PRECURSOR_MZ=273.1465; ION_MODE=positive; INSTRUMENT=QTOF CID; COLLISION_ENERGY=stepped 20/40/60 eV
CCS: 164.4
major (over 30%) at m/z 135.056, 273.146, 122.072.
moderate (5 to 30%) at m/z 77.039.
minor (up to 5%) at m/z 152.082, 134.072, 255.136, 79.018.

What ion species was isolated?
[M+H]+
Assign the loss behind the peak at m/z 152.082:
C6H7N3
Predicted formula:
C13H16N6O
Rings/DBs:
9
Molecular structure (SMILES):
O=C(NC1CCCn2ncnc21)c1cc2n(n1)CCC2
What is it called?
N-{5H,6H,7H,8H-[1,2,4]triazolo[1,5-a]pyridin-8-yl}-4H,5H,6H-pyrrolo[1,2-b]pyrazole-2-carboxamide
